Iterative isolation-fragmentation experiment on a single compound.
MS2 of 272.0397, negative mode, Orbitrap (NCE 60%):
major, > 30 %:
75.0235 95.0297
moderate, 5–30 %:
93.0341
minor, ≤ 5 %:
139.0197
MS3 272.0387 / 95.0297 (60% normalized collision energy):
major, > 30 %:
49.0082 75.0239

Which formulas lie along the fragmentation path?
C11H11FNO4S-, minus C5H7NO4S gives C6H4F-
- Ion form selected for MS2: [M-H]-
- What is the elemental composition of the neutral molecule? C11H12FNO4S
- Structure, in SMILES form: O=C(O)C1CCCN1S(=O)(=O)c1ccccc1F
